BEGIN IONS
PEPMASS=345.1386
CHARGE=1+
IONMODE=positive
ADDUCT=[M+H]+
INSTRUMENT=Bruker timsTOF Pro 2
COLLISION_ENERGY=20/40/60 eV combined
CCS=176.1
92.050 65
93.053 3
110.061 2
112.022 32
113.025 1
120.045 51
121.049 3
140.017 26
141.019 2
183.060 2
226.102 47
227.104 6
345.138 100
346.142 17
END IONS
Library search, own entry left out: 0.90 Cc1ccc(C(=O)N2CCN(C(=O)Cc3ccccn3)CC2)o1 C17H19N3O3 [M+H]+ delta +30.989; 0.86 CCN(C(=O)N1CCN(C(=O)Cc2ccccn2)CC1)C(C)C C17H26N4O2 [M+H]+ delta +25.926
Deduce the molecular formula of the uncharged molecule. C17H20N4O2S
Unsaturation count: 10
Give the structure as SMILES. CCc1ncc(C(=O)N2CCN(C(=O)Cc3ccccn3)CC2)s1
